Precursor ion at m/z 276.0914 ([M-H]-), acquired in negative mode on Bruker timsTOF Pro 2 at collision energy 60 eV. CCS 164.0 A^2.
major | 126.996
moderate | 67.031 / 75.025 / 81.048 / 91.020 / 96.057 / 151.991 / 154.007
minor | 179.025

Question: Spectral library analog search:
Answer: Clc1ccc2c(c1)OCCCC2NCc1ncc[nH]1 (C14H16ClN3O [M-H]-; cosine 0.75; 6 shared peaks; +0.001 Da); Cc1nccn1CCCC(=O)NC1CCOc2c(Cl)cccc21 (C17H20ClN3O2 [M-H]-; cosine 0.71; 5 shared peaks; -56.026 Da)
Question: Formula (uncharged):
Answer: C14H16ClN3O
Question: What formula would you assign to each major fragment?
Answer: 126.996 C6H4ClO-, 96.057 C4H6N3-, 75.025 C6H3-
Question: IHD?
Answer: 8
Question: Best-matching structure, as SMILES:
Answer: Clc1cccc2c1OCCCC2NCc1ncc[nH]1
